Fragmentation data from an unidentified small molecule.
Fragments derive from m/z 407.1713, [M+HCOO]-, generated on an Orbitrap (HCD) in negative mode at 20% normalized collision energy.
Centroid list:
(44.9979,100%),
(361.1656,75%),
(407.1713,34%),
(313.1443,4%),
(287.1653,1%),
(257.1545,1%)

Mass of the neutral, [M+HCOO]- basis: 407.1713 - 44.9982 = 362.1731 Da
Accurate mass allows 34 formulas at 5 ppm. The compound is C20H26O6 (+0.4 ppm, 8 rings plus double bonds).
My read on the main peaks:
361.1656 C20H25O6-, loss of formic acid from the adduct (CH2O2)
313.1443 C19H21O4-, loss of C2H6O4
44.9979 CHO2-, loss of C20H26O6
Fragment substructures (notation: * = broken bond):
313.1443 *CC12C(CCC(C)(C)C1*)OC(=O)C13CC(CC(O)C12)C(=C)C3=O
NP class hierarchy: Terpenoids; Diterpenoids
Identification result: Nodosin (C20H26O6) with SMILES C=C1C(=O)C23CC1CC(O)C2C12COC(O)C1C(C)(C)CCC2OC3=O.
The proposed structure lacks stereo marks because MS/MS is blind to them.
